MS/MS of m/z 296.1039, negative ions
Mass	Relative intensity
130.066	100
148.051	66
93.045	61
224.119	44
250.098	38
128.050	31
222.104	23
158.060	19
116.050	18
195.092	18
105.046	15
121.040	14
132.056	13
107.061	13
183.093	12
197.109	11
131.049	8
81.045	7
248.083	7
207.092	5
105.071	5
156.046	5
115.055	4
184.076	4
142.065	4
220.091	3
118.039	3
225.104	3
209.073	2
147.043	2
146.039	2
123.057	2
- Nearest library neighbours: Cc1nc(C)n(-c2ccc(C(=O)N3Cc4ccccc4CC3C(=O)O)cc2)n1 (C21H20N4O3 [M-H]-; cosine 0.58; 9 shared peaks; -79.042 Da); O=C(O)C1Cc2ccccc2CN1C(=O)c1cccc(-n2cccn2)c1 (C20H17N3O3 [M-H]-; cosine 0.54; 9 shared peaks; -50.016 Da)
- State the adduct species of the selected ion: [M-H]-
- Neutral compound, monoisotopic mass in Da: 297.1113
- Candidate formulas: C16H15N3O3 (-0.6 ppm), C8H17ClFN7O2 (-1.5 ppm), C13H25Cl2NS (+9.1 ppm), C11H21FNO5P (-10.0 ppm); 33 CHNOPSFCl formulas within 10 ppm
- Anyone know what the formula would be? C16H15N3O3
- Proposed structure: Cc1cnc(C(=O)N2Cc3ccccc3CC2C(=O)O)cn1
- Can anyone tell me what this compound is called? 2-(5-methylpyrazine-2-carbonyl)-1,2,3,4-tetrahydroisoquinoline-3-carboxylic acid
- Instrument: Bruker timsTOF Pro 2
- Collision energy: 40 eV
- CCS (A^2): 173.8
